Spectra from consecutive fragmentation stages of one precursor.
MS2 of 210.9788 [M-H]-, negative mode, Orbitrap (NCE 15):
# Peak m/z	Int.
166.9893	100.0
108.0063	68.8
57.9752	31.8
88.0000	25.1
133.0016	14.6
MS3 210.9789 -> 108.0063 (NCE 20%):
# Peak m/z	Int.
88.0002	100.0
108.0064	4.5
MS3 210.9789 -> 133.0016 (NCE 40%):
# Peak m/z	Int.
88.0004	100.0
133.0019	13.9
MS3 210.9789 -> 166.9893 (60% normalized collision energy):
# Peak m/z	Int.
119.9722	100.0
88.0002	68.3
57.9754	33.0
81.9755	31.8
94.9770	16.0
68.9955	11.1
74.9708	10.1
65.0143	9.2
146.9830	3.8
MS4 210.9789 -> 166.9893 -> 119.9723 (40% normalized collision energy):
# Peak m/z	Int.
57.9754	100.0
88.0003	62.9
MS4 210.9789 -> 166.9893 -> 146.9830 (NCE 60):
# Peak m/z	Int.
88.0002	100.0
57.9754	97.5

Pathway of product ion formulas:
C5H2F3N2O2S- -(CO2)-> C4H2F3N2S- -(CH2FN)-> C3F2NS-
C5H2F3N2O2S- -(CO2)-> C4H2F3N2S- -(FH)-> C4HF2N2S-
1. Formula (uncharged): C5H3F3N2O2S
2. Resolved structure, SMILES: Nc1nc(C(=O)O)c(C(F)(F)F)s1
